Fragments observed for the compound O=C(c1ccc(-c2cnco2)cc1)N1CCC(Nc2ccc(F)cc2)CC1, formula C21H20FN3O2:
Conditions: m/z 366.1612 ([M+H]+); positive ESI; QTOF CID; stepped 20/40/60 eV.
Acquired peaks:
big peaks	172.040
mid-size peaks	89.039 / 116.050 / 144.045 / 255.113 / 366.162
small peaks	117.034
